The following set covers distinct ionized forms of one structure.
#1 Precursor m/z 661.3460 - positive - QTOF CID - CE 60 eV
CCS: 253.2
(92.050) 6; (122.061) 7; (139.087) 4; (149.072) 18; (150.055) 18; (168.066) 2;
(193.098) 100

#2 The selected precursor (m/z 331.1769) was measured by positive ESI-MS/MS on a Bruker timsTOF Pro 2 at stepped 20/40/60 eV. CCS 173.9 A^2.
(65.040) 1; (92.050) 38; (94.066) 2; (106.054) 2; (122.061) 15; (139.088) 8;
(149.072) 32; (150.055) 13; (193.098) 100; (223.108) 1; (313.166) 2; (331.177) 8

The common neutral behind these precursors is 330.1694 from 661.3460 as [2M+H]+; 330.1696 from 331.1769 as [M+H]+.
- Candidate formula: C17H22N4O3
- Fragment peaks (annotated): from the [M+H]+ precursor, 193.098 C10H13N2O2+, 150.055 C8H8NO2+, 149.072 C8H9N2O+, 122.061 C7H8NO+, 92.050 C6H6N+
- Please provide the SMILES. COc1cc(C)cnc1C(=O)N1CCOCC1c1c(C)n[nH]c1C
